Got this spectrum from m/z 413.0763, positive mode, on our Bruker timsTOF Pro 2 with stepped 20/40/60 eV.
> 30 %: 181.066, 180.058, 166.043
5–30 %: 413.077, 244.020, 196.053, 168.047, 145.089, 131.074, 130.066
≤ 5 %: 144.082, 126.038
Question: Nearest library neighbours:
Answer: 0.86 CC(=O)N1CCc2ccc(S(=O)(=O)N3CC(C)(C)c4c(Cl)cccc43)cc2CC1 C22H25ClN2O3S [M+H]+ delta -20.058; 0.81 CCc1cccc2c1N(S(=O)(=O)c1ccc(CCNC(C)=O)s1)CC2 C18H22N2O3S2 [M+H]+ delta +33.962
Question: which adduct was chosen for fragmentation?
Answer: [M+H]+
Question: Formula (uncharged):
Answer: C18H21ClN2O3S2
Question: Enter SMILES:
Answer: CC(=O)NCCc1ccc(S(=O)(=O)N2CC(C)(C)c3c(Cl)cccc32)s1
